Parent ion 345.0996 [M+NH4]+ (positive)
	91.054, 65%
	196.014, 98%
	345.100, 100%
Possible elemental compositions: C8H12ClF2N7O3 (-0.1 ppm), C18H14ClNO3 (-1.4 ppm), C14H12F3N3OS (+1.4 ppm), C19H9N3O3 (+4.2 ppm); 38 CHNOPSFCl formulas within 5 ppm
Deduce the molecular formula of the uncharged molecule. C18H14ClNO3
Which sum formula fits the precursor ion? C18H18ClN2O3+
Going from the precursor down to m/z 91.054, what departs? C11H11ClN2O3
Instrument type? Orbitrap ID-X
Which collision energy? NCE 45
